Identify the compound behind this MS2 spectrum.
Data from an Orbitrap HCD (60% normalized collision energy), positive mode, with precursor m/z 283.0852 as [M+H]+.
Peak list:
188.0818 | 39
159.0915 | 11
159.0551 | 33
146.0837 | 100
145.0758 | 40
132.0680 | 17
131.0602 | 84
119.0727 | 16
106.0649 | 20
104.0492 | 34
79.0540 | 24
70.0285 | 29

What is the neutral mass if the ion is [M+H]+? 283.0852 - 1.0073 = 282.0779 Da.
formula_candidates=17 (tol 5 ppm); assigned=C11H14N4O3S; error=-2.6 ppm; rdbe=7
Diagnostic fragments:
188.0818 C10H10N3O+, loss of CH5NO2S
159.0551 C9H7N2O+, loss of C2H8N2O2S
132.0680 C8H8N2+, loss of C3H7N2O3S
131.0602 C8H7N2+, loss of C3H8N2O3S
70.0285 C3H4NO+, loss of C8H11N3O2S
What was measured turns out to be Cc1c(C(=O)NCCS(N)(=O)=O)ccc2cncn12, i.e. C11H14N4O3S.
